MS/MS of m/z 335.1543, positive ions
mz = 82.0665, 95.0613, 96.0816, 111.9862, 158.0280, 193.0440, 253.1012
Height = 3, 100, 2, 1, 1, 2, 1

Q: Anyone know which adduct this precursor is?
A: [M+H]+
Q: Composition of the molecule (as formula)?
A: C16H22N4O2S
Q: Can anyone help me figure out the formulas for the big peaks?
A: 95.0613 C5H7N2+
Q: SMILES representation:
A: CCOC(=O)c1csc(C2CCN(Cc3ccnn3C)CC2)n1
Q: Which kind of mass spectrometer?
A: Bruker timsTOF Pro 2
Q: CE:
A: 40 eV
Q: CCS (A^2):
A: 177.8
